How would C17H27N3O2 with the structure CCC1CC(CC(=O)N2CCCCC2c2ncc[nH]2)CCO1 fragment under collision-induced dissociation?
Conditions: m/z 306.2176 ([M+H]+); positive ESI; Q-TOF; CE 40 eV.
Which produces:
large:
84.082, 135.093
medium:
95.086, 69.046, 152.119, 109.102
small:
83.061, 111.081, 93.071, 107.061, 81.071
